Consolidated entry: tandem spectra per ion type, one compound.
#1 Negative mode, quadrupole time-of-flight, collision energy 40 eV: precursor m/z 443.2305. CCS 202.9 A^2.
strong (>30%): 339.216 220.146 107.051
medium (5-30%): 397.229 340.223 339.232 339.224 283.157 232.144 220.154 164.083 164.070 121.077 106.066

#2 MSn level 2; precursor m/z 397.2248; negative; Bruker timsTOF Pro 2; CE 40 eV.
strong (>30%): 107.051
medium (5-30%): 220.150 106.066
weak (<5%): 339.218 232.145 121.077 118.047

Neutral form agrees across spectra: 398.2323 from 443.2305 as [M+HCOO]-; 398.2321 from 397.2248 as [M-H]-.
Assigned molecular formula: C22H30N4O3. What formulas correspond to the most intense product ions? from the [M-H]- precursor, 339.218 C20H27N4O-; 232.145 C13H18N3O-; 121.077 C7H9N2-; 107.051 C7H7O-; 106.066 C7H8N-. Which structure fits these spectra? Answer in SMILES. C(=O)(COc1ccccc1C)NCC1CC(=O)N(C(C)(C)C)C1c1cnn(C)c1.
